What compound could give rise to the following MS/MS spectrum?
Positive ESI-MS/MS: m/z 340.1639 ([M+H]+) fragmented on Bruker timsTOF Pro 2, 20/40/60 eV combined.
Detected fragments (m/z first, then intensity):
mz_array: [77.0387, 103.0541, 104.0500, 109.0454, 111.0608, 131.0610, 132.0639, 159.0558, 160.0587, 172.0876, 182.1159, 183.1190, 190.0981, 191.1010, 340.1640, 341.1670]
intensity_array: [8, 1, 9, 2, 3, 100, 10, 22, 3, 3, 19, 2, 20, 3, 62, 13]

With [M+H]+ as the ion type, we get M = 340.1639 - 1.0073 = 339.1566.
formula_candidates=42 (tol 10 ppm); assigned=C17H20F3N3O; error=+2.3 ppm; rdbe=8
Subformula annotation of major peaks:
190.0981 C10H12N3O+, loss of C7H9F3
182.1159 C8H15F3N+, loss of C9H6N2O
159.0558 C9H7N2O+, loss of C8H14F3N
111.0608 C7H8F+, loss of C10H13F2N3O
77.0387 C6H5+, loss of C11H16F3N3O; phenyl
Substructures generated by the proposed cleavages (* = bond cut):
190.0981 *N(C)C(=O)Cc1n[nH]c2ccccc12
182.1159 *N(C)C1CCC(C(F)(F)F)CC1
159.0558 *C(=O)Cc1n[nH]c2ccccc12
Answer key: 2-(1H-indazol-3-yl)-N-methyl-N-[(1s,4s)-4-(trifluoromethyl)cyclohexyl]acetamide (C17H20F3N3O); SMILES CN(C(=O)Cc1n[nH]c2ccccc12)C1CCC(C(F)(F)F)CC1
